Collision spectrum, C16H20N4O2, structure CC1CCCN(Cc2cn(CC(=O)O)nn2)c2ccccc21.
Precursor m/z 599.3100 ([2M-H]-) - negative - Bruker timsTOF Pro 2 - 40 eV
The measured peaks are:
158.094:9; 160.113:100 <C11H14N->; 255.162:38 <C15H19N4->; 299.152:77 <C16H19N4O2->
CCS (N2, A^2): 243.1
